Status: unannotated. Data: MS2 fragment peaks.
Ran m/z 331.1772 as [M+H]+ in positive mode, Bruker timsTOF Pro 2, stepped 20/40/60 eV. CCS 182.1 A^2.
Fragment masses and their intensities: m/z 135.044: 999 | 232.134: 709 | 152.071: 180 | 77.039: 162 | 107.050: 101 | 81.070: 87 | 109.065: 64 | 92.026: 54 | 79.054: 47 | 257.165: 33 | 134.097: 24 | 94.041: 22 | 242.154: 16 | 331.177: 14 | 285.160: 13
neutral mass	330.1692
precursor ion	C17H23N4O3+
fragments	232.134 C14H18NO2+, 152.071 C8H10NO2+, 135.044 C8H7O2+, 107.050 C7H7O+, 77.039 C6H5+
diagnostic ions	135.044 = methylenedioxybenzyl or methoxybenzoyl; 77.039 = phenyl
formula	C17H22N4O3
rdbe	9
groups	amide, alcohol, methoxy, benzene ring
smiles	COc1ccc(C(=O)NC2CCCCC2n2cc(CO)nn2)cc1
